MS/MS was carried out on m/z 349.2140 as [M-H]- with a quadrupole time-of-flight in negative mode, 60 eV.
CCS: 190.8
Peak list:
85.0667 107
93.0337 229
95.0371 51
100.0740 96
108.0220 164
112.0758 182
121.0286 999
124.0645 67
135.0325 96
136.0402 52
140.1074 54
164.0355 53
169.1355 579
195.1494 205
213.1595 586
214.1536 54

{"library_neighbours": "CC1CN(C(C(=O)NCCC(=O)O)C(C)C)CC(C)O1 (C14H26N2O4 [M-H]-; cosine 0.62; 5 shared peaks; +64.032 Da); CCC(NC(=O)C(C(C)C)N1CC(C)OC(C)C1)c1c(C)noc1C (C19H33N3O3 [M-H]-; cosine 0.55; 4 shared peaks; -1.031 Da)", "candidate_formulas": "C12H30N8O2S (+0.1 ppm), C19H30N2O4 (+2.1 ppm), C17H35FN2S2 (-3.7 ppm), C13H31N6O3P (+5.0 ppm), C19H33ClF2O (+7.1 ppm); 26 CHNOPSFCl formulas within 10 ppm", "formula": "C19H30N2O4", "name": "2-(2,6-dimethylmorpholin-4-yl)-N-[(3-hydroxy-4-methoxyphenyl)methyl]-3-methylbutanamide", "smiles": "COc1ccc(CNC(=O)C(C(C)C)N2CC(C)OC(C)C2)cc1O"}
